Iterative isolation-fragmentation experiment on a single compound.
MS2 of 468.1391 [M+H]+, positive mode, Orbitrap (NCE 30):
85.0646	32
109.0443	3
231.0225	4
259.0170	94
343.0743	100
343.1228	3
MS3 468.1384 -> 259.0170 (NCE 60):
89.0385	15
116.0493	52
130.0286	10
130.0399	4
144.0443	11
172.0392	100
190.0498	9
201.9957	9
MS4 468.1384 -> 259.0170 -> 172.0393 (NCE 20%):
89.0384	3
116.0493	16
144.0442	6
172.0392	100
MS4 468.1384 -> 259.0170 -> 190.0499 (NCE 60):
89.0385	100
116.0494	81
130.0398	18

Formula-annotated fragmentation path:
C24H23FN3O4S+ -(C12H16FNO)-> C12H7N2O3S+
Provide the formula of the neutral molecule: C24H22FN3O4S
What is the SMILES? O=C(CSc1nc2c(oc3ccccc32)c(=O)n1CC1CCCO1)NCc1ccc(F)cc1
